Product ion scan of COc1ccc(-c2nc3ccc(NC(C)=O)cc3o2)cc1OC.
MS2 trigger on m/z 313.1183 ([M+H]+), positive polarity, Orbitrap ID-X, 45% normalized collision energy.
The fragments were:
m/z 122.060 intensidad 3
m/z 238.074 intensidad 6 [C14H10N2O2+]
m/z 240.089 intensidad 6 [C14H12N2O2+]
m/z 252.089 intensidad 11 [C15H12N2O2+]
m/z 255.076 intensidad 2 [C14H11N2O3+]
m/z 268.084 intensidad 8 [C15H12N2O3+]
m/z 269.092 intensidad 25 [C15H13N2O3+]
m/z 271.108 intensidad 3 [C15H15N2O3+]
m/z 272.092 intensidad 4
m/z 297.087 intensidad 100 [C16H13N2O4+]
m/z 298.095 intensidad 21 [C16H14N2O4+]
m/z 313.118 intensidad 47 [C17H17N2O4+]
